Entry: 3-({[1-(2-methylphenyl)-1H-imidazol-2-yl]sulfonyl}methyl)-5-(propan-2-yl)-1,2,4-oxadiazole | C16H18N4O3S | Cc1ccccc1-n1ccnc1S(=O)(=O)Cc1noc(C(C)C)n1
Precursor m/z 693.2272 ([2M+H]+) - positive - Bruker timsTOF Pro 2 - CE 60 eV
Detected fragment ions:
[
- 223.0535 | 100 [C10H11N2O2S+]
- 205.0430 | 66 [C10H9N2OS+]
- 159.0919 | 43 [C10H11N2+]
- 177.0486 | 5 [C9H9N2S+]
- 175.0333 | 5 [C9H7N2S+]
- 283.1552 | 4
- 187.0335 | 4 [C10H7N2S+]
- 186.1023 | 4
- 189.0484 | 2 [C10H9N2S+]
- 162.0380 | 2
- 198.1030 | 2
]
